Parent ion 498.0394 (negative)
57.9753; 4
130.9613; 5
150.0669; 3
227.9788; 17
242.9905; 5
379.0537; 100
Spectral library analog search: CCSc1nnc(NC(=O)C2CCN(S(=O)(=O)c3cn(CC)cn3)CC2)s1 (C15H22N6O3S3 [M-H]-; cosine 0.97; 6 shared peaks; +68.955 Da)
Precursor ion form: [M-H]-
Give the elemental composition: C18H21N5O4S4
MS2 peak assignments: 242.9905 C8H7N2O3S2-; 227.9788 C8H6NO3S2-; 130.9613 C2HN3S2-; 57.9753 CNS-
What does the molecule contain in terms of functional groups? amide, sulfonamide, thioether, benzene ring, piperidine, thiazole
Enter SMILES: CCSc1nnc(NC(=O)C2CCN(S(=O)(=O)c3ccc4c(c3)sc(=O)n4C)CC2)s1
Instrument: Orbitrap ID-X
Which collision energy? NCE 45
